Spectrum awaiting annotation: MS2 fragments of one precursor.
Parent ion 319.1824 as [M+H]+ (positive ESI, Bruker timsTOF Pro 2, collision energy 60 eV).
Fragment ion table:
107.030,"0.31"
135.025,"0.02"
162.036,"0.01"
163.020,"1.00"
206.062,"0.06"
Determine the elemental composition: C18H23FN2O2
Structure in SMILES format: C1CCN(CCN(CCC)C(=O)c2cc3cccc(F)c3o2)C1
